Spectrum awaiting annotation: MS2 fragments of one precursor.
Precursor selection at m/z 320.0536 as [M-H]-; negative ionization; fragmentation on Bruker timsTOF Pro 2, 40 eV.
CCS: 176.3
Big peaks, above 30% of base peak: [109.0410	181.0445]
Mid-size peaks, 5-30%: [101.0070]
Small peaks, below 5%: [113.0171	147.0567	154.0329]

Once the [M-H]- adduct is accounted for, M = 320.0536 + 1.0073 = 321.0609 Da.
Accurate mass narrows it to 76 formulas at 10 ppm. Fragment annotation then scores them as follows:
C12H9F2N7S +0.2 ppm, 100%
C14H15N3O2S2 +1.0 ppm, 100%
C9H7F4N7O2 +3.6 ppm, 100%
C9H16ClN7S2 +3.6 ppm, 100%
C14H10ClF2N5 +5.0 ppm, 100%
NOTE: C14H15N3O2S2 and C12H9F2N7S tie on coverage -> reporting C14H15N3O2S2 (+1.0 ppm, RDBE 9)
Fragments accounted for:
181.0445 C8H9N2OS-, loss of C6H5NOS
154.0329 C7H8NOS-, loss of C7H6N2OS
Fragmentation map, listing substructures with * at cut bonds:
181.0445 *Cc1csc(NC(=O)C2CC2)n1
154.0329 *CC(=O)NCc1cccs1
Confirmed: O=C(Cc1csc(NC(=O)C2CC2)n1)NCc1cccs1 (C14H15N3O2S2).
